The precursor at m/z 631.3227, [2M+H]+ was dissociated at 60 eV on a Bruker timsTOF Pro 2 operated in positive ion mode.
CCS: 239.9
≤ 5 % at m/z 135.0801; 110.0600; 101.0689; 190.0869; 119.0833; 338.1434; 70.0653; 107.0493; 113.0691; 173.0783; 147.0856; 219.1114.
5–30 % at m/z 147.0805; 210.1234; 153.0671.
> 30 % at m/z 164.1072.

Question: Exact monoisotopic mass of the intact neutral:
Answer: 315.1583
Question: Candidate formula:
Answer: C17H21N3O3
Question: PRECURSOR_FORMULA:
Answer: C34H43N6O6+
Question: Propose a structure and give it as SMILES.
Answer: Cc1cc(CCNC(=O)N2Cc3ccccc3OCC2C)on1
Question: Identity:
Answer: 3-methyl-N-[2-(3-methyl-1,2-oxazol-5-yl)ethyl]-2,3,4,5-tetrahydro-1,4-benzoxazepine-4-carboxamide
